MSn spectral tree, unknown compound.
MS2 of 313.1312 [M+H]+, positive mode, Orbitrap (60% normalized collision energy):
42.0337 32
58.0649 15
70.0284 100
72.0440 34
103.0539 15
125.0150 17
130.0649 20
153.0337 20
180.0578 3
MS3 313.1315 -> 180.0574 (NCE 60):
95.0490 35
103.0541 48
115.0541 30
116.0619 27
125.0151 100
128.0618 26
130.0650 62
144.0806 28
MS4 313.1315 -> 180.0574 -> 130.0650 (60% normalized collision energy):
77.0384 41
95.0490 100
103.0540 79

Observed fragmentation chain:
C15H22ClN2O3+ -(C5H11NO3)-> C10H11ClN+ -(CH3Cl)-> C9H8N+
Formula	C15H21ClN2O3
Smiles	COCC(C)NC(=O)N1CCOC(c2ccc(Cl)cc2)C1
